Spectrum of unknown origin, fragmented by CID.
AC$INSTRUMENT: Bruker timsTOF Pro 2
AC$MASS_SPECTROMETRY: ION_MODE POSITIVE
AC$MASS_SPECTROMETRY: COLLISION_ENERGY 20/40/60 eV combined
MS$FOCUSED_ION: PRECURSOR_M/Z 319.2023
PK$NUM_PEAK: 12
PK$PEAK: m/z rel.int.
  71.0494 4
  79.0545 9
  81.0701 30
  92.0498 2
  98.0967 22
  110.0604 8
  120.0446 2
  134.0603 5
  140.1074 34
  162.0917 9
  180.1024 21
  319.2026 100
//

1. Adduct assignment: [M+H]+
2. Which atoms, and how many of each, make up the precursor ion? C18H27N2O3+
3. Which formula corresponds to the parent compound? C18H26N2O3
4. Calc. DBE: 7
5. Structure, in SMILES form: CC(=O)NC1CCC(Nc2ccccc2OC2CCOC2)CC1
